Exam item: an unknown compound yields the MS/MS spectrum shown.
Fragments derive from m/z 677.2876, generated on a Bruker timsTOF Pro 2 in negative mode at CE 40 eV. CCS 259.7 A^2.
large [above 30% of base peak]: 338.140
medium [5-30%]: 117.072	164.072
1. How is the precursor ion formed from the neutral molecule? [2M-H]-
2. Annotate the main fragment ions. 338.140 C20H20NO4-; 164.072 C9H10NO2-; 117.072 C9H9-
3. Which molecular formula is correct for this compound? C20H21NO4
4. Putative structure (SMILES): O=C(O)C1CN(C(=O)COCc2ccccc2)CC1c1ccccc1
5. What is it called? (3S,4R)-1-[2-(benzyloxy)acetyl]-4-phenylpyrrolidine-3-carboxylic acid
